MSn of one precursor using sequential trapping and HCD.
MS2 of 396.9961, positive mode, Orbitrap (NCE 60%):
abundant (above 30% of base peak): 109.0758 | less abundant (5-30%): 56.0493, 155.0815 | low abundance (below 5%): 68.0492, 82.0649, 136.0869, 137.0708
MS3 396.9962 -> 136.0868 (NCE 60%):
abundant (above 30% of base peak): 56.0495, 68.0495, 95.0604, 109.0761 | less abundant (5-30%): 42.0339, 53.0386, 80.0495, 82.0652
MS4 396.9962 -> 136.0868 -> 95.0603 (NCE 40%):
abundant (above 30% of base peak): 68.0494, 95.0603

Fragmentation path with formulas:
C14H14BrN4O3S+ -(C7H4BrNO3S)-> C7H10N3+ -(C2H3N)-> C5H7N2+
Precursor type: [M+H]+. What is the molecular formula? C14H13BrN4O3S. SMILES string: Cc1c(CC(=O)NS(=O)(=O)c2cc(Br)cc(C#N)c2)cnn1C.
